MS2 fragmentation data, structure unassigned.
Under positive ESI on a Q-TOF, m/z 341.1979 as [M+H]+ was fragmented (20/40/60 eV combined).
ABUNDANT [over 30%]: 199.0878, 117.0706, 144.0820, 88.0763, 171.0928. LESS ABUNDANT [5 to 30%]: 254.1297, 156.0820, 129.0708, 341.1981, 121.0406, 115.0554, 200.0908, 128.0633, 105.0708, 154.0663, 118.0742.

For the [M+H]+ case the neutral comes to 341.1979 - 1.0073 = 340.1906 Da.
There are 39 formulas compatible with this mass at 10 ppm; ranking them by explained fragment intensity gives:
C19H24N4O2 +2.1 ppm, 98%
C15H20N10 +9.9 ppm, 83%
C12H21FN10O +6.6 ppm, 71%
C15H20N10 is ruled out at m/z 121.0406, a fragment that C19H24N4O2 explains as C6H5N2O+.
Formula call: C19H24N4O2 | +2.1 ppm | RDBE 10
Key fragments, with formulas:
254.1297 C15H16N3O+, loss of morpholine (C4H9NO)
171.0928 C11H11N2+, loss of C8H14N2O2
156.0820 C11H10N+, loss of C8H15N3O2
144.0820 C10H10N+, loss of C9H15N3O2
129.0708 C10H9+, loss of C9H16N4O2
121.0406 C6H5N2O+, loss of C13H20N2O
117.0706 C9H9+, loss of C10H16N4O2
115.0554 C9H7+, loss of C10H18N4O2
88.0763 C4H10NO+, loss of C15H15N3O
Fragmentation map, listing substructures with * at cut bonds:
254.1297 *C(CNc1oc(CC)nc1C#N)c1ccc(C)cc1
121.0406 *c1oc(CC)nc1C#N
117.0706 *CC(*)c1ccc(C)cc1
115.0554 *CC(*)c1ccc(C)cc1
Verdict: CCc1nc(C#N)c(NCC(c2ccc(C)cc2)N2CCOCC2)o1 (formula C19H24N4O2).
